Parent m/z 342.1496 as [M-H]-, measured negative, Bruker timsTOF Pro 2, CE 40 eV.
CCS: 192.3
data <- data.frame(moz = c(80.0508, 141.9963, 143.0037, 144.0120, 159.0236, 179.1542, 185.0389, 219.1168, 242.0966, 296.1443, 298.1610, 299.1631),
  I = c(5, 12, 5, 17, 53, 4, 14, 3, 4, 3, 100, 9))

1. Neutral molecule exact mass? 343.1566
2. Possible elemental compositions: C15H31ClFNS2 (-0.5 ppm), C15H25N3O4S (+0.9 ppm), C13H28ClFN3O2P (-6.7 ppm), C19H17N7 (+6.8 ppm), C10H23ClFN7O3 (+9.9 ppm); 50 CHNOPSFCl formulas within 10 ppm
3. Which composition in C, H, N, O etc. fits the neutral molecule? C15H25N3O4S
4. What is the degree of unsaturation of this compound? 5
5. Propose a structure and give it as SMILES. CCCCN1CCC(NS(=O)(=O)c2cc(C(=O)O)n(C)c2)CC1
6. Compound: 4-[(1-butylpiperidin-4-yl)sulfamoyl]-1-methyl-1H-pyrrole-2-carboxylic acid
